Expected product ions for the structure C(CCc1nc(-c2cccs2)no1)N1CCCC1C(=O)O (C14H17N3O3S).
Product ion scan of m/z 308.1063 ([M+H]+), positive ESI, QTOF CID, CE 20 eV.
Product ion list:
114.0554 (46)
116.0710 (24)
138.0921 (27)
156.1026 (136)
165.0491 (73)
184.0978 (915)
193.0441 (228)
262.1020 (306)
308.1070 (1000)
CCS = 165.1
